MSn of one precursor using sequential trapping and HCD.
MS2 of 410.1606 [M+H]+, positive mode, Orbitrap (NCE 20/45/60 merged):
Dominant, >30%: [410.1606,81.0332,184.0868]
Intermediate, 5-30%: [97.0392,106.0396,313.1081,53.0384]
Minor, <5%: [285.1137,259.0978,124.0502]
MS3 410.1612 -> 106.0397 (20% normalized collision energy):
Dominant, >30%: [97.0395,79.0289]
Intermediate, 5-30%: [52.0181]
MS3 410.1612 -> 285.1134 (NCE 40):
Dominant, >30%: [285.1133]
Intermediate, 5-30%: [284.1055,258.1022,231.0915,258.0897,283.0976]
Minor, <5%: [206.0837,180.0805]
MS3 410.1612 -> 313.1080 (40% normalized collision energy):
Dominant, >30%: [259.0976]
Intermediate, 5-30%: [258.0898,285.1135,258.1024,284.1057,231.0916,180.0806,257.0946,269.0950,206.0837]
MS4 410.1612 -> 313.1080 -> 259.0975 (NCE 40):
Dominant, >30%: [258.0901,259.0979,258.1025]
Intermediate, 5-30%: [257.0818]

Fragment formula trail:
C24H20N5O2+ -(C6H7NO2)-> C18H13N4+
C24H20N5O2+ -(C5H7NO)-> C19H13N4O+
FORMULA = C24H19N5O2
SMILES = O=C(NCc1ccco1)c1cccc(Nc2c(-c3ccccc3)nc3cnccn23)c1
NAME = N-[(FURAN-2-YL)METHYL]-3-({2-PHENYLIMIDAZO[1,2-A]PYRAZIN-3-YL}AMINO)BENZAMIDE
